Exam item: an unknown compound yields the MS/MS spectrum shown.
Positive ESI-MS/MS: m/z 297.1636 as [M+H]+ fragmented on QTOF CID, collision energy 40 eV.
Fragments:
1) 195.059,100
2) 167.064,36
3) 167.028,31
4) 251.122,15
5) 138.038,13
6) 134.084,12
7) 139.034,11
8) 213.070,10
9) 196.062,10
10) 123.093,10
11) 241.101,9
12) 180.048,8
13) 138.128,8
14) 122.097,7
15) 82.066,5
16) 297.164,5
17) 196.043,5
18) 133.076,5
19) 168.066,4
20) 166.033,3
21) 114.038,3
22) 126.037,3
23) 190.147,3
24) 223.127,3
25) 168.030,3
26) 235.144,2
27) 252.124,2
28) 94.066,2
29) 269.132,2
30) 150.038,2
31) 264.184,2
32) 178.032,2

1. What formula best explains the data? C15H24N2O2S
2. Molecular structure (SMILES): CCOC(=O)c1csc(C2CCN(C(C)CC)CC2)n1
3. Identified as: ethyl 2-[1-(butan-2-yl)piperidin-4-yl]-1,3-thiazole-4-carboxylate
